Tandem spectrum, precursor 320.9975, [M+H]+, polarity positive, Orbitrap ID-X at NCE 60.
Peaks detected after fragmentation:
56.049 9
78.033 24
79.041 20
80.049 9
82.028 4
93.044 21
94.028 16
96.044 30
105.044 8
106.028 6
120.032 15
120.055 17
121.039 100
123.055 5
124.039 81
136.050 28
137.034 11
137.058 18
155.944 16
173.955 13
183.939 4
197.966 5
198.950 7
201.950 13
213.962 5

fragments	136.050 C6H6N3O+; 121.039 C6H5N2O+; 78.033 C5H4N+
formula	C12H9BrN4O2
rdbe	10
smiles	O=C(NNC(=O)c1cncc(Br)c1)c1cccnc1
